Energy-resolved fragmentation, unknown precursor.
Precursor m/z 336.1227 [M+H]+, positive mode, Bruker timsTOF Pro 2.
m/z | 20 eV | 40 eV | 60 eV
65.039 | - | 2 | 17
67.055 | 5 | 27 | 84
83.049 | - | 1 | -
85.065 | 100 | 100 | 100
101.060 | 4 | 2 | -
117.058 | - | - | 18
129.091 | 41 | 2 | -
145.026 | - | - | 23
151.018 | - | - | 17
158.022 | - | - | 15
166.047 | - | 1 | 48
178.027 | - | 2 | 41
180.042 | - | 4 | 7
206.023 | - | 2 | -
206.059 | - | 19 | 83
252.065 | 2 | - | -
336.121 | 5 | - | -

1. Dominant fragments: 206.059 C9H8F4N+, 178.027 C7H4F4N+, 145.026 C7H4F3+, 129.091 C7H13O2+, 117.058 C8H7N+, 85.065 C5H9O+, 67.055 C5H7+, 65.039 C5H5+
2. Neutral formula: C15H17F4NO3
3. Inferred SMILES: C(=O)(Nc1cc(C(F)(F)F)ccc1F)C(C)OCC1CCCO1
